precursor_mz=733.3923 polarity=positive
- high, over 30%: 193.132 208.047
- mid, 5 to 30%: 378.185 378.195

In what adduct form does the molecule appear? [2M+Na]+
Best-fit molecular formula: C19H25N5O2
Main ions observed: 208.047 C10H7N3NaO+
Which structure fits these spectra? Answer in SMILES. c1(-n2ccc(NC(=O)N3CCN(CC4CCOC4)CC3)n2)ccccc1
Which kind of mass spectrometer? Bruker timsTOF Pro 2
CE: 60 eV
Collision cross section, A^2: 283.6
